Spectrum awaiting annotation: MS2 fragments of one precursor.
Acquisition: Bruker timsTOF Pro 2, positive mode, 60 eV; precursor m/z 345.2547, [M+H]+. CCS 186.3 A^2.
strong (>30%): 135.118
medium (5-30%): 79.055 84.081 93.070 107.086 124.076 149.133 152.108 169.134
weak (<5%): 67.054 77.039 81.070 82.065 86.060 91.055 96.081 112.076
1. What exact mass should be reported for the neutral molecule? 344.2464
2. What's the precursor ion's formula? C21H33N2O2+
3. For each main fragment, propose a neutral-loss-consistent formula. 169.134 C9H17N2O+; 135.118 C10H15+; 84.081 C5H10N+
4. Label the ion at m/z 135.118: C10H15+
5. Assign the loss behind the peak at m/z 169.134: C12H16O
6. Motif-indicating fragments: 84.081 = tetrahydropyridinium (piperidine type)
7. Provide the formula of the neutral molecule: C21H32N2O2
8. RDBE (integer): 7
9. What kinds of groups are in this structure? amide, lactam, piperidine
10. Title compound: 1-{1-[2-(adamantan-1-yl)acetyl]piperidin-4-yl}pyrrolidin-2-one
11. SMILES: O=C(CC12CC3CC(CC(C3)C1)C2)N1CCC(N2CCCC2=O)CC1
